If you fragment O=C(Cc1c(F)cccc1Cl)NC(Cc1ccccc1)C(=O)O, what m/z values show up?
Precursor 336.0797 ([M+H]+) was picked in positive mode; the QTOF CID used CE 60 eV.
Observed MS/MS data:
Product m/z	relative abundance	annotation
77.0393	71
93.0708	68
103.0548	467	C8H7+
107.0297	80	C7H4F+
108.0378	54	C7H5F+
120.0818	851
143.0067	999	C7H5ClF+
